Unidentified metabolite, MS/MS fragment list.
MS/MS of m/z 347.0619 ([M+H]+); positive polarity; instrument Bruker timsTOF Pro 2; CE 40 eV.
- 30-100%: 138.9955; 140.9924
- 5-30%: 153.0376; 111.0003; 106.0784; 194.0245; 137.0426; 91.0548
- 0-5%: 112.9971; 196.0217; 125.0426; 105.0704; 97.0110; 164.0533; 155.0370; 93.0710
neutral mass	346.0543
precursor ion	C17H16ClN2O2S+
fragments	153.0376 C8H9OS+; 137.0426 C8H9S+; 111.0003 C6H4Cl+; 106.0784 C8H10+; 91.0548 C7H7+
formula	C17H15ClN2O2S
rdbe	11
groups	benzene ring; aryl chloride
smiles	Cc1ccc(S(=O)Cc2noc(-c3ccc(Cl)cc3)n2)cc1C
